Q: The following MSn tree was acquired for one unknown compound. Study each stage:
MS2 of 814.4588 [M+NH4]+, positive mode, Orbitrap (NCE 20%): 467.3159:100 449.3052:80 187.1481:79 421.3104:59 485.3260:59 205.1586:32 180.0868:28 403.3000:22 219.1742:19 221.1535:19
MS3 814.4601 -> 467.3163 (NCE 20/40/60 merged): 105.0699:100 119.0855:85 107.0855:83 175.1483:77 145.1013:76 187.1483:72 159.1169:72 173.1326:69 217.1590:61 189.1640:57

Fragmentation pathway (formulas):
C41H68NO15+ -(C11H25NO11)-> C30H43O4+
Based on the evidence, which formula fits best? C41H64O15. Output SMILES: CC1(C=O)CCC2(C(=O)OC3OC(CO)C(O)C(O)C3O)CCC3(C)C(=CCC4C5(C)CC(O)C(OC6OCC(O)C(O)C6O)C(C)(CO)C5CCC43C)C2C1.
